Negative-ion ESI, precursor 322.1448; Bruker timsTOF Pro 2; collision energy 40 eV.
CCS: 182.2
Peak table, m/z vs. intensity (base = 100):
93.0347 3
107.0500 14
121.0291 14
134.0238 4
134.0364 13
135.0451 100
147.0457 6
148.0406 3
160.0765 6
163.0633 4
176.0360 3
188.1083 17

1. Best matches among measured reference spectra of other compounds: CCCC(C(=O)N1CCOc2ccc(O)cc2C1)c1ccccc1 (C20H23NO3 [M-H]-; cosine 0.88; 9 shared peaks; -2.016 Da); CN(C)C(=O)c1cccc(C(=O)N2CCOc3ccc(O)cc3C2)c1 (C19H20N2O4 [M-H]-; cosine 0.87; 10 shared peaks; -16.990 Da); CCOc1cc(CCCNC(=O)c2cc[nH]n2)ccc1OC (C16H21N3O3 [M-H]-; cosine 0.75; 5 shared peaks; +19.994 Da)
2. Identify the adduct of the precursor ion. [M-H]-
3. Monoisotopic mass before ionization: 323.1521
4. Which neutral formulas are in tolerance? C20H21NO3 (-0.2 ppm), C18H23F2NS (+0.5 ppm), C10H19F2N7O3 (+1.0 ppm), C17H22FNO4 (-3.7 ppm), C10H22ClF4N5 (+6.5 ppm); 34 CHNOPSFCl formulas within 10 ppm
5. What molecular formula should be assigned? C20H21NO3
6. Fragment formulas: 188.1083 C12H14NO-; 135.0451 C8H7O2-; 121.0291 C7H5O2-
7. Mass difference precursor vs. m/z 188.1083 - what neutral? C8H6O2
8. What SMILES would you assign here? O=C(N1CCOc2ccc(O)cc2C1)C1(c2ccccc2)CCC1
